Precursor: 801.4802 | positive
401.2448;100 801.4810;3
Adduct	[2M+H]+
Neutral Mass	400.2362
Formula	C23H32N2O4
Fragments	401.2448 C23H33N2O4+
Instrument	Bruker timsTOF Pro 2
Collision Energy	20 eV
Ccs	286.7
